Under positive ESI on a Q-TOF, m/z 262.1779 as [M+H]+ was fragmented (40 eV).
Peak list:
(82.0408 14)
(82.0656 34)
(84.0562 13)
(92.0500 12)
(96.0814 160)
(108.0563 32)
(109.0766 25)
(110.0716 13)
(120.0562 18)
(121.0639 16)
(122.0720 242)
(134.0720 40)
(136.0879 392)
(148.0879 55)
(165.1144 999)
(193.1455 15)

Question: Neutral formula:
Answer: C12H19N7
Question: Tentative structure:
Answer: CCn1ncnc1CN1CCCCC1c1nc[nH]n1
